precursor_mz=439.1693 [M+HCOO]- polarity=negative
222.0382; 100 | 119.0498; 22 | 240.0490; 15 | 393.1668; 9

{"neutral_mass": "394.1704", "candidate_formulas": "C15H27F5N2O2S (-0.6 ppm), C20H24F2N2O4 (+1.7 ppm), C16H26N8S2 (-2.8 ppm), C13H27N6O6P (-4.7 ppm); 108 CHNOPSFCl formulas within 10 ppm", "formula": "C20H24F2N2O4", "neutral_losses": "CH2O2 (formic acid from the adduct) to 393.1668", "smiles": "C1CC2(CO1)CN(C(=O)C1CC(=O)N(c3cc(F)cc(F)c3)C1)CC(CC)O2", "name": "1-(3,5-difluorophenyl)-4-{7-ethyl-2,6-dioxa-9-azaspiro[4.5]decane-9-carbonyl}pyrrolidin-2-one", "instrument": "Bruker timsTOF Pro 2", "collision_energy": "40 eV", "ccs": "203.1"}
